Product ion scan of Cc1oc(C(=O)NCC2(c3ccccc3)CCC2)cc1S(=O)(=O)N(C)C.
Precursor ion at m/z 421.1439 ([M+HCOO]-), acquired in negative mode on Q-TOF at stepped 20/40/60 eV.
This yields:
strong (>30%): 375.1387 188.0386
medium (5-30%): 143.9883 80.0258
weak (<5%): 65.0025 100.9694
CCS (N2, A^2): 213.4
